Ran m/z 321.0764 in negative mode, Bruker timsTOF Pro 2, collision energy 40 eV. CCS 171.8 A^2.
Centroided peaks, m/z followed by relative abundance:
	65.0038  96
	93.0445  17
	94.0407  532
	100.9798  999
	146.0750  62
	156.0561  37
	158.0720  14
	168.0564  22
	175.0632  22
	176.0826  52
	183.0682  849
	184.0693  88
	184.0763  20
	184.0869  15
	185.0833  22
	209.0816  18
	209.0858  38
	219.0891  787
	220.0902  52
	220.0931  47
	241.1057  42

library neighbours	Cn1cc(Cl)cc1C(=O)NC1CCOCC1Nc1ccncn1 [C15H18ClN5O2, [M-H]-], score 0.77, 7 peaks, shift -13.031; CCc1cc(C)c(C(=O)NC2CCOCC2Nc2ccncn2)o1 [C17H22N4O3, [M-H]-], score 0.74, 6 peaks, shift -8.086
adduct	[M-H]-
formula	C14H15ClN4O3
fragments	219.0891 C10H11N4O2-, 183.0682 C10H7N4-, 100.9798 C4H2ClO-, 94.0407 C4H4N3-, 65.0038 C4HO-
rdbe	9
smiles	O=C(NC1CCOCC1Nc1ccncn1)c1ccoc1Cl
